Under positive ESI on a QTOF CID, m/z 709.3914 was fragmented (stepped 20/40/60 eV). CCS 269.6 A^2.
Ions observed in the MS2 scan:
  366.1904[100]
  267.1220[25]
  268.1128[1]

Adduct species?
[2M+Na]+
Give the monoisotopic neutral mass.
343.2008
What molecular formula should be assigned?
C18H25N5O2
Annotated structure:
CC(C)(C)NC(=O)N1CCC(NC(=O)c2cn3ccccc3n2)CC1
